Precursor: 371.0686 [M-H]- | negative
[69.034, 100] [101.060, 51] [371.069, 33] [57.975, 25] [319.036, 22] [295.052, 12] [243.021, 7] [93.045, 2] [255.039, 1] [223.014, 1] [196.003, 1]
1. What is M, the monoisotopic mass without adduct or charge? 372.0755
2. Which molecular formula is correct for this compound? C16H15F3N2O3S
3. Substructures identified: ester, amide, methoxy, benzene ring, thiazole, aryl fluoride
4. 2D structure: CCC(C(=O)Nc1nc(-c2c(F)cc(F)cc2F)c(C)s1)C(=O)OC
5. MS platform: Orbitrap ID-X
6. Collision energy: merged NCE 20/30/60
